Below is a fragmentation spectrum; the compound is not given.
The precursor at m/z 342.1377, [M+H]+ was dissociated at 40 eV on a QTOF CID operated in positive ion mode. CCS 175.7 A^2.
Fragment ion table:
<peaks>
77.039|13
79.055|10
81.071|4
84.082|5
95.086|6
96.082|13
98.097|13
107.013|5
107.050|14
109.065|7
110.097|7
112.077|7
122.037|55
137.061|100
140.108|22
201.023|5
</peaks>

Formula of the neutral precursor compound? C16H23NO5S. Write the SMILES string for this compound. COc1cc(OC)cc(S(=O)(=O)N2CCCC3(CCOC3)C2)c1.
